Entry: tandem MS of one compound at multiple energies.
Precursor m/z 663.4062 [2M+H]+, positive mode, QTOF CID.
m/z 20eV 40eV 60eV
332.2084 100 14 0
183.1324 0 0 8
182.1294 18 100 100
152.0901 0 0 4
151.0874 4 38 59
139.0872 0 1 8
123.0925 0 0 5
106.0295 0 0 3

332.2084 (C17H26N5O2+) dominates at low energy and 182.1294 (C9H16N3O+) at high energy.
{"formula": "C17H25N5O2", "name": "5-{[3-(3,5-dimethyl-1H-pyrazol-4-yl)morpholin-4-yl]methyl}-N,N-dimethyl-1H-pyrrole-2-carboxamide", "smiles": "CN(C)C(=O)c1ccc(CN2CCOCC2c2c(C)n[nH]c2C)[nH]1"}
